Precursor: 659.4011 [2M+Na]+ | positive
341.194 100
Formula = C17H26N4O2
Precursor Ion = C34H52N8NaO4+
Fragments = 341.194 C17H26N4NaO2+
Rdbe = 7
Instrument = Bruker timsTOF Pro 2
Collision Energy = 40 eV
Ccs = 263.1
